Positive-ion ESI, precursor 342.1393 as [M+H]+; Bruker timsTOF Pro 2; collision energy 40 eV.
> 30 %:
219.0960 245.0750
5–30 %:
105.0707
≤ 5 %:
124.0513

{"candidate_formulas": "C17H19N5OS (+2.9 ppm), C12H24ClN3O6 (-9.8 ppm), C9H17F6N5O2 (+9.9 ppm); 56 CHNOPSFCl formulas within 10 ppm", "formula": "C17H19N5OS", "groups": "urea; benzene ring; pyrazole; thiazole", "smiles": "Cc1ccc(Cc2sc(NC(=O)Nc3c[nH]nc3C)nc2C)cc1"}
